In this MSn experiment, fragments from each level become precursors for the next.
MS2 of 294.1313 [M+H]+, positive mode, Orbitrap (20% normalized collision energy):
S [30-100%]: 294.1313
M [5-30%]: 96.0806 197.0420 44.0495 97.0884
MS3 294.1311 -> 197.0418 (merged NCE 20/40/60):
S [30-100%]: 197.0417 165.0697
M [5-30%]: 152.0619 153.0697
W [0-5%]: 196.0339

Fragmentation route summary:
C19H20NS+ -(C6H11N)-> C13H9S+
Q: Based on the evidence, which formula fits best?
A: C19H19NS
Q: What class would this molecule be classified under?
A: Organoheterocyclic compounds > Benzothiopyrans > 1-benzothiopyrans
Q: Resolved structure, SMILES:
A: c12ccccc1Sc1ccccc1C2=C1CCN(C)CC1
Q: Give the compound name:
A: pimethixene
